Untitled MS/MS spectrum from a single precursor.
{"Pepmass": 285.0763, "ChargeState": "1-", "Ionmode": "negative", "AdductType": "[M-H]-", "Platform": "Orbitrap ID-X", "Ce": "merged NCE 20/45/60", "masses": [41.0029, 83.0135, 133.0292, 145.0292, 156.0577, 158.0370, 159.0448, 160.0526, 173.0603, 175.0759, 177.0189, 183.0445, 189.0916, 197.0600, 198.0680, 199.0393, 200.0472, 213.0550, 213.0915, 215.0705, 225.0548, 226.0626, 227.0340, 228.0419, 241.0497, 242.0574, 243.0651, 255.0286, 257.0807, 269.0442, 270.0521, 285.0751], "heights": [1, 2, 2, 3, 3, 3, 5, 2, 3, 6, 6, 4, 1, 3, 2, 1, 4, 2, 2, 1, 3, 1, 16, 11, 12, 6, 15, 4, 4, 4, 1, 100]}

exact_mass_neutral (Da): 286.0841. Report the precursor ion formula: C16H13O5-. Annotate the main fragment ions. 243.0651 C14H11O4-, 241.0497 C14H9O4-, 228.0419 C13H8O4-, 227.0340 C13H7O4-, 177.0189 C9H5O4-. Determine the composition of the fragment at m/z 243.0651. C14H11O4-. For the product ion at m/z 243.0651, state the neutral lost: C2H2O. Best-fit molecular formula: C16H14O5. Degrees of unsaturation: 10. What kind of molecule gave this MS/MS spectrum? Neoflavonoids / Neoflavans. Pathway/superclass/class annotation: Shikimates and Phenylpropanoids; Flavonoids; Neoflavonoids. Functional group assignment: lactone; phenol; methoxy; benzene ring. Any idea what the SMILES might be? COc1ccc(C2CC(=O)Oc3cc(O)cc(O)c32)cc1. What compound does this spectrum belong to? (4R)-5,7-dihydroxy-4-(4-methoxyphenyl)-3,4-dihydro-2H-1-benzopyran-2-one. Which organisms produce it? Persicaria perfoliata.
